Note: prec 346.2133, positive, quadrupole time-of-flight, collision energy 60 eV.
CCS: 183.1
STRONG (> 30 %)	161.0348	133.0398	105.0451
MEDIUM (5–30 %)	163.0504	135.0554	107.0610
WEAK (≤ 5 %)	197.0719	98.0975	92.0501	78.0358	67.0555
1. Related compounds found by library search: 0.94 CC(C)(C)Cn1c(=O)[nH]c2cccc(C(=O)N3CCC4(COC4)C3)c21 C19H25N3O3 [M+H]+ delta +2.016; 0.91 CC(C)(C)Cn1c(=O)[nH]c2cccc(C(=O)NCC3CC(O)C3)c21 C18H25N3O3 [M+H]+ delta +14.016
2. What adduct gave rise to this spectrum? [M+H]+
3. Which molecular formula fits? C19H27N3O3
4. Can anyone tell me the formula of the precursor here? C19H28N3O3+
5. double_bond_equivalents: 8
6. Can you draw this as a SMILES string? CN(CC1CC(O)C1)C(=O)c1cccc2[nH]c(=O)n(CC(C)(C)C)c12
